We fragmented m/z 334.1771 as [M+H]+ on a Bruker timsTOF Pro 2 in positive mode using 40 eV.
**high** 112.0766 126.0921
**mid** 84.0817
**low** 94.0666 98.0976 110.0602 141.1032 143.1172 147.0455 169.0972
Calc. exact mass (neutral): 333.1689
Assigned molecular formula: C17H23N3O4
Q: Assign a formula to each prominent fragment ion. 126.0921 C7H12NO+, 112.0766 C6H10NO+, 84.0817 C5H10N+
Indicative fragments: 84.0817 = tetrahydropyridinium (piperidine type)
Proposed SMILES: O1CC(CNC(=O)N2CCC(C(=O)NC)CC2)Oc2ccccc21
